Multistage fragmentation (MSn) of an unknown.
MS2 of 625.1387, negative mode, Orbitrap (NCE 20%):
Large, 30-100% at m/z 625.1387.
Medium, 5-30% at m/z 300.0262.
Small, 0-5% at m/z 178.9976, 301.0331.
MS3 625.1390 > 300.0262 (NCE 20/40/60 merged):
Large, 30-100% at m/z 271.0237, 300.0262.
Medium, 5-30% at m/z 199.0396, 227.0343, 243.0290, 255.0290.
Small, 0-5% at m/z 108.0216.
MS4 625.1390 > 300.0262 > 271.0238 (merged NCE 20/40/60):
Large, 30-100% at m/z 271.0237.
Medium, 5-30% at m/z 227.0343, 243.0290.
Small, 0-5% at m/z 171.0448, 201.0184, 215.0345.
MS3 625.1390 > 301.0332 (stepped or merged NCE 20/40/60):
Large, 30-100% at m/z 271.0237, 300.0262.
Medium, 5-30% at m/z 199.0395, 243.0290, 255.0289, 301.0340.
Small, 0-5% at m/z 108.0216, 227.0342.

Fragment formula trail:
C27H29O17- -(C12H21O10)-> C15H8O7- -(CHO)-> C14H7O6-
C27H29O17- -(C12H20O10)-> C15H9O7-
Name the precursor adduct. [M-H]-
What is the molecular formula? C27H30O17
Biosynthetic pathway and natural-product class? Shikimates and Phenylpropanoids / Flavonoids / Flavonols
Give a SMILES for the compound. O=c1c(OC2OC(CO)C(O)C(O)C2OC2OC(CO)C(O)C(O)C2O)c(-c2ccc(O)c(O)c2)oc2cc(O)cc(O)c12
Identified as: Baimaside
Natural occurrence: Equisetum arvense, Warburgia stuhlmannii, Thevetia peruviana, Ranunculus peltatus and others
